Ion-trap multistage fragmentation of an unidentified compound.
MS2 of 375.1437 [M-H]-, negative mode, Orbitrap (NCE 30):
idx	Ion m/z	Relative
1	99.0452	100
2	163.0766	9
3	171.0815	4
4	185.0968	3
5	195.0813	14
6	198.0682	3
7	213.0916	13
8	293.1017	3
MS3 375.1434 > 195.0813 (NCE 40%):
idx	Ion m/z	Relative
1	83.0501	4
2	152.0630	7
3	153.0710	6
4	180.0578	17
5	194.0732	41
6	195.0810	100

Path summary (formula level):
C20H23O7- -(C6H12O6)-> C14H11O-
Q: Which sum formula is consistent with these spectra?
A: C20H24O7
Q: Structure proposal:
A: C=C1C(=O)CC2OC2(C)CC2OC(=O)C(=C)C2C(O)C1OC(=O)C(C)=CC
